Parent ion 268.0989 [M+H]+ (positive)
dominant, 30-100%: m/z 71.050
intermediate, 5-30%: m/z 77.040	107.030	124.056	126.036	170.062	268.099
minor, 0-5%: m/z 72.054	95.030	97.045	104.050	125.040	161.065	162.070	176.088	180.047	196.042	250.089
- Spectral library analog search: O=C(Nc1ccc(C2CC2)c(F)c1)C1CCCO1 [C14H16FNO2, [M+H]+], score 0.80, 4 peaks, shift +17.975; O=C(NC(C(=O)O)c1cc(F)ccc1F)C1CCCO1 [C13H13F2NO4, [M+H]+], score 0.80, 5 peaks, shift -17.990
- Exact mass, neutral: 267.0907
- Possible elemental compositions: C13H14FNO4 (+3.5 ppm), C9H19ClN3O2P (+4.8 ppm), C16H13NO3 (+7.8 ppm), C14H15F2NS (+8.6 ppm); 19 CHNOPSFCl formulas within 10 ppm
- Which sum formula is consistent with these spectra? C13H14FNO4
- Report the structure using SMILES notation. C1(C(=O)Nc2ccc(CC(=O)O)c(F)c2)CCCO1
- Instrument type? Bruker timsTOF Pro 2
- Collision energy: 20/40/60 eV combined
- Collision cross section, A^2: 162.8
